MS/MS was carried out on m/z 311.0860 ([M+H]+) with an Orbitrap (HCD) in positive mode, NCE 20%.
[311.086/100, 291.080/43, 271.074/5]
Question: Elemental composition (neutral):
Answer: C12H9F3N6O
Question: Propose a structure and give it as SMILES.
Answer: c1c(C(=O)Nc2cn(C)nc2C(F)(F)F)ccc2nncn12
